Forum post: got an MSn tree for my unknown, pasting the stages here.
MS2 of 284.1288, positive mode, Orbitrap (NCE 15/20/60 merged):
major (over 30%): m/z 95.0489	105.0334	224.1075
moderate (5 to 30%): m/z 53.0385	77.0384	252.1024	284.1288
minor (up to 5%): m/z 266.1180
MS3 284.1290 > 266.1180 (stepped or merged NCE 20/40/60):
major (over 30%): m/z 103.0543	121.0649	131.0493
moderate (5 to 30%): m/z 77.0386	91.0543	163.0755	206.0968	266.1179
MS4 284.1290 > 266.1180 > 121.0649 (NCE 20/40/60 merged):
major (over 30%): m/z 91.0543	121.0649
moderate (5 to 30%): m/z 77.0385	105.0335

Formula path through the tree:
C17H18NO3+ -(H2O)-> C17H16NO2+ -(C9H7NO)-> C8H9O+
Adduct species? [M+H]+
What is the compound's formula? C17H17NO3
Classification: Amino acids, peptides, and analogues
Give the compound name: N-Benzoyl-L-Phenylalanine Methyl Ester
Identify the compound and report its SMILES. COC(=O)C(Cc1ccccc1)NC(=O)c1ccccc1
